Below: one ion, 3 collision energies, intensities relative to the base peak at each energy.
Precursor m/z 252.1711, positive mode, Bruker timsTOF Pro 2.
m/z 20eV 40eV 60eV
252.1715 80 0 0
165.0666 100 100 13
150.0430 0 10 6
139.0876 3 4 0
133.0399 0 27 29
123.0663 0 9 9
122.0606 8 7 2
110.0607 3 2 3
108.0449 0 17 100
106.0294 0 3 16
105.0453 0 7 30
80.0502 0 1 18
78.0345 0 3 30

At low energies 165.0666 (C8H9N2O2+) dominates the spectrum; 108.0449 (C6H6NO+) does so at high energies.
Adduct	[M+H]+
Fragments	165.0666 C8H9N2O2+, 150.0430 C7H6N2O2+, 133.0399 C7H5N2O+, 108.0449 C6H6NO+, 106.0294 C6H4NO+, 105.0453 C6H5N2+, 80.0502 C5H6N+, 78.0345 C5H4N+
Formula	C13H21N3O2
Smiles	CCC(CC)NC(=O)NCc1ccc(OC)nc1
